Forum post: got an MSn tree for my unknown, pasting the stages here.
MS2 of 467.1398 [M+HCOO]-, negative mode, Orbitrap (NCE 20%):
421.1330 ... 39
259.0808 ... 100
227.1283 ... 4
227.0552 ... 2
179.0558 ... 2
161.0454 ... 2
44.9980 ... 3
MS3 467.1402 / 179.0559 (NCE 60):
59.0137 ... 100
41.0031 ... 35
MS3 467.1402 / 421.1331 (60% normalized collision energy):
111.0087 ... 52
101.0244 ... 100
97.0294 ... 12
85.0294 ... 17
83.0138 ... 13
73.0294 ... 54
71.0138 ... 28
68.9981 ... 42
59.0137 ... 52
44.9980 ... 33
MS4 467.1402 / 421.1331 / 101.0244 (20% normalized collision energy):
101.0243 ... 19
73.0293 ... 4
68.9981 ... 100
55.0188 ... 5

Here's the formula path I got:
C18H27O14-, minus C12H16O8 gives C6H11O6-
C18H27O14-, minus CH2O2 gives C17H25O12-, minus C13H20O9 gives C4H5O3-
FORMULA: C17H26O12
NP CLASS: Terpenoids / Monoterpenoids / Iridoids monoterpenoids
NAME: Lamalbid
SMILES: COC(=O)C1=COC(OC2OC(CO)C(O)C(O)C2O)C2C1C(O)C(O)C2(C)O
MAIN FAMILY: Lamiaceae
